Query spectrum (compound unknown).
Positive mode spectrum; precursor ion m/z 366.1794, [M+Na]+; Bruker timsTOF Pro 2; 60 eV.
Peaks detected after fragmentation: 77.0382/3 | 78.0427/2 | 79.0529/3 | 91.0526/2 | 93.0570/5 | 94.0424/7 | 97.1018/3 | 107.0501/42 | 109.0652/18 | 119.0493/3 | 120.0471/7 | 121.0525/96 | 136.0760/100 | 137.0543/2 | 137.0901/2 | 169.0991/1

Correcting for [M+Na]+, the parent compound comes out at 366.1794 - 22.9892 = 343.1902 Da.
formula_candidates=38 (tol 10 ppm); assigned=C19H25N3O3; error=+1.7 ppm; rdbe=9
What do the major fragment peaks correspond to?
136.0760 C8H10NO+, loss of C11H15N2NaO2
119.0493 C8H7O+, loss of C11H18N3NaO2
109.0652 C7H9O+, loss of C12H16N3NaO2
107.0501 C7H7O+, loss of C12H18N3NaO2
97.1018 C7H13+, loss of C12H12N3NaO3
93.0570 C6H7N+, loss of C13H18N2NaO3
Substructure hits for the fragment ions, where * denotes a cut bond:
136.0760 *NC(*)c1ccccc1OC
119.0493 *C(*)c1ccccc1OC
109.0652 *c1ccccc1OC
107.0501 *c1ccccc1OC
Verdict: COc1ccccc1C(NC(=O)CC1CCCCC1)c1noc(C)n1 (formula C19H25N3O3).
